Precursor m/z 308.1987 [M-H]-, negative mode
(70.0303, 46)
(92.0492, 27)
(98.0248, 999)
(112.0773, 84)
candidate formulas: C16H27N3O3 (+2.4 ppm), C14H32NO4P (-3.0 ppm), C14H24FN7 (-5.6 ppm); 14 CHNOPSFCl formulas within 10 ppm
formula: C16H27N3O3
smiles: O=C(CCNC(=O)C1CCCC1)NCC(=O)N1CCCCC1
instrument: Bruker timsTOF Pro 2
collision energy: 60 eV
ccs: 179.3
